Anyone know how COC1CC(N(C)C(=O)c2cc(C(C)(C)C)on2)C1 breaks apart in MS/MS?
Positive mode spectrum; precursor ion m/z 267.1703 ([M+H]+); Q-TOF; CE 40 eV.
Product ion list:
# ProductMz;norm. int.;ion
82.0661;3;C5H8N+
85.0655;15;C5H9O+
110.0606;3;C6H8NO+
149.0713;2;C8H9N2O+
152.0715;100;C8H10NO2+
161.0721;4;C9H9N2O+
165.1029;8;C9H13N2O+
170.0820;2;
175.0872;6;C10H11N2O+
176.0945;3;C10H12N2O+
183.1137;2;C9H15N2O2+
